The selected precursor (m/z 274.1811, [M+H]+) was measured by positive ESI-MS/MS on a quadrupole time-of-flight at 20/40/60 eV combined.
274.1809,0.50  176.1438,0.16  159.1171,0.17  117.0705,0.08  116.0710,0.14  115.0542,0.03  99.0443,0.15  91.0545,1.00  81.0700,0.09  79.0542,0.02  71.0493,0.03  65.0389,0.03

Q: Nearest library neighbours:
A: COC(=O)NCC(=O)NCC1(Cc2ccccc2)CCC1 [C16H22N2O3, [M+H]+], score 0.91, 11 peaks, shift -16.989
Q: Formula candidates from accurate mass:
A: C17H23NO2 (+3.5 ppm), C12H24ClN5 (+6.6 ppm), C14H27NO2S (-8.9 ppm); 9 CHNOPSFCl formulas within 10 ppm
Q: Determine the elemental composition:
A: C17H23NO2
Q: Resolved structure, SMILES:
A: c1ccc(C2(CNC(=O)C3CCOC3)CCCC2)cc1
Q: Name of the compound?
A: N-[(1-phenylcyclopentyl)methyl]oxolane-3-carboxamide
